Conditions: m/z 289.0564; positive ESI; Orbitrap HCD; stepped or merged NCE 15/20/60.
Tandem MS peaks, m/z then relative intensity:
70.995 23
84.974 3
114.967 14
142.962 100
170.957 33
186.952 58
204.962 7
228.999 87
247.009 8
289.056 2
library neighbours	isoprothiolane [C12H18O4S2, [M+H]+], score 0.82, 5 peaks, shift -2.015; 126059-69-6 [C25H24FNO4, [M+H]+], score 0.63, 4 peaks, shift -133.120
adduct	[M+H]+
candidate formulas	C12H16O4S2 (+0.4 ppm), C15H13ClN2S (+1.1 ppm), C12H11ClF2N2O2 (+4.9 ppm); 25 CHNOPSFCl formulas within 5 ppm
formula	C12H16O4S2
fragments	228.999 C9H9O3S2+; 186.952 C6H3O3S2+; 142.962 C5H3OS2+
class	Dicarboxylic acids and derivatives
smiles	CC(C)OC(=O)C(C(=O)OC(C)C)=C1SC=CS1
name	malotilate
